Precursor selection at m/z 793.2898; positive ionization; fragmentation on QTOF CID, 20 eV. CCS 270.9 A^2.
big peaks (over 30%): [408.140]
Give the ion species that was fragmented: [2M+Na]+. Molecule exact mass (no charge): 385.1501. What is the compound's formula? C19H22F3NO4. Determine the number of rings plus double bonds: 8.
